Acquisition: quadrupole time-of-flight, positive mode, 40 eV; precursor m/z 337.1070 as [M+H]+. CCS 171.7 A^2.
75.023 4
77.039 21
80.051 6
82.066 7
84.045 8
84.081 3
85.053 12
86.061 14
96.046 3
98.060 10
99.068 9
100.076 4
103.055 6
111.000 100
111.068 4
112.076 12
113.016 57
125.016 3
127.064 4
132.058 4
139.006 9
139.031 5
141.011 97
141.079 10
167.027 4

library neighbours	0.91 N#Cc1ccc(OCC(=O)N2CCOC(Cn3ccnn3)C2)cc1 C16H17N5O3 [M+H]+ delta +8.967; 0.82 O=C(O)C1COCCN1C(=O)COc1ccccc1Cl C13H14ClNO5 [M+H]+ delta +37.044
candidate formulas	C9H21FN2O8S (-1.6 ppm), C15H17ClN4O3 (+2.4 ppm), C10H23ClF2N4S2 (-7.0 ppm); 91 CHNOPSFCl formulas within 10 ppm
formula	C15H17ClN4O3
fragments	141.079 C5H9N4O+, 141.011 C7H6ClO+, 113.016 C6H6Cl+, 112.076 C6H10NO+, 111.000 C6H4Cl+, 98.060 C5H8NO+, 86.061 C4H8NO+, 77.039 C6H5+
name	2-(4-chlorophenoxy)-1-{2-[(1H-1,2,3-triazol-1-yl)methyl]morpholin-4-yl}ethan-1-one
smiles	O=C(COc1ccc(Cl)cc1)N1CCOC(Cn2ccnn2)C1
